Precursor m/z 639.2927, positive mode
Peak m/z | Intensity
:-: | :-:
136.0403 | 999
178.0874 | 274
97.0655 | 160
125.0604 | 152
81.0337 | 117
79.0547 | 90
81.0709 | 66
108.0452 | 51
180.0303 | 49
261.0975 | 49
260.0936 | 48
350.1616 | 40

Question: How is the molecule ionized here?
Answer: [2M+H]+
Question: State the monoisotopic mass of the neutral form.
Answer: 319.1420
Question: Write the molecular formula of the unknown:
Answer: C17H21NO5
Question: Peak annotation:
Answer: 178.0874 C10H12NO2+, 136.0403 C7H6NO2+, 125.0604 C7H9O2+, 108.0452 C6H6NO+, 97.0655 C6H9O+, 81.0709 C6H9+, 81.0337 C5H5O+, 79.0547 C6H7+
Question: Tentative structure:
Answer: CC(C)Oc1ccc(C(=O)O)cc1NC(=O)C1CC2CCC1O2
Question: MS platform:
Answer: Bruker timsTOF Pro 2
Question: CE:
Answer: 60 eV
Question: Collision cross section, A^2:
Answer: 252.1
